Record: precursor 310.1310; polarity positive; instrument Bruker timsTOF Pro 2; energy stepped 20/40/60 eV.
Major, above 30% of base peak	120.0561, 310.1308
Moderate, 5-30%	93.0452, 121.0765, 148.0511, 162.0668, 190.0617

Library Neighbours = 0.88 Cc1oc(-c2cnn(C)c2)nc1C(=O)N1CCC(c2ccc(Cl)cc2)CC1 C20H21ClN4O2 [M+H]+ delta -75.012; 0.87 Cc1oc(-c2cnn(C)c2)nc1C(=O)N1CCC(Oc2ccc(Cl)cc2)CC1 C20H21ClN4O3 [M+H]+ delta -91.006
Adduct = [M+H]+
Formula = C16H15N5O2
Groups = amide, pyridine, pyrazole
Smiles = Cc1oc(-c2cnn(C)c2)nc1C(=O)N1CCc2cnccc21
